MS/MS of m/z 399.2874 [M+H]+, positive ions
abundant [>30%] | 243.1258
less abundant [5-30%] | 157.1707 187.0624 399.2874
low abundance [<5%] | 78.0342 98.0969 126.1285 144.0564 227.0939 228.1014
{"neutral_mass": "398.2794", "formula": "C22H34N6O", "fragments": "243.1258 C13H15N4O+; 187.0624 C9H7N4O+; 157.1707 C9H21N2+; 144.0564 C8H6N3+; 126.1285 C8H16N+", "smiles": "CN(CCC1CCCCN1C)C(=O)Nc1cc(C(C)(C)C)nn1-c1ccccn1", "instrument": "Bruker timsTOF Pro 2", "collision_energy": "stepped 20/40/60 eV", "ccs": "204.6"}
